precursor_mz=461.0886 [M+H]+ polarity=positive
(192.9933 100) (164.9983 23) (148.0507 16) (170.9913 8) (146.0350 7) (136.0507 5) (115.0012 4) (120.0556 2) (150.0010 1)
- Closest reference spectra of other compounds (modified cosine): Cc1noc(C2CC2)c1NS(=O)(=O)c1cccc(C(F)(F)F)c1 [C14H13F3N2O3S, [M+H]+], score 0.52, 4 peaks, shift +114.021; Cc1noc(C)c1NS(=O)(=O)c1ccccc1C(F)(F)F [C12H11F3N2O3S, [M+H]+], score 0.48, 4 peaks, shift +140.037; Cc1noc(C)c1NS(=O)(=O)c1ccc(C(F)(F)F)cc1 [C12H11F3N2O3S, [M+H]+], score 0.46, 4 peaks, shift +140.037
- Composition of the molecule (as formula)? C21H15F3N4O3S
- How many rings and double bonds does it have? 15
- Which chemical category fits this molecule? Benzene and substituted derivatives / Trifluoromethylbenzenes
- What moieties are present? amide, sulfone, benzene ring, pyridine, pyrazole, trifluoromethyl
- Output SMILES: O=C(NCc1ccc(S(=O)(=O)c2cccc(C(F)(F)F)c2)cc1)c1cnc2[nH]ncc2c1
- Instrument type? Orbitrap ID-X
- Energy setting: NCE 60%
